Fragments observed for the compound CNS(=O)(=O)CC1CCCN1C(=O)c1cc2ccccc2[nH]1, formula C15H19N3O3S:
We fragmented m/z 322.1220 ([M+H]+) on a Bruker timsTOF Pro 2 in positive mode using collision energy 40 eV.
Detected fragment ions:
84.081 : 18% <C5H10N+>; 89.039 : 10%; 116.050 : 14% <C8H6N+>; 144.045 : 100% <C9H6NO+>; 148.043 : 9% <C5H10NO2S+>; 227.116 : 6% <C14H15N2O+>; 227.120 : 6%
